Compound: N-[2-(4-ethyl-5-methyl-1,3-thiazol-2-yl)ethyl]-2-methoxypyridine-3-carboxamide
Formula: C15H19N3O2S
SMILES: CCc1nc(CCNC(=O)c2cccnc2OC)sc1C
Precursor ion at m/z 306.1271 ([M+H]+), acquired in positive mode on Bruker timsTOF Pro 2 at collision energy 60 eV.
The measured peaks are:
STRONG (30-100%):
78.0347 / 136.0400 / 139.0458 / 154.0690
MEDIUM (5-30%):
80.0502 / 97.0113 / 108.0450 / 138.0379
CCS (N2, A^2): 172.1
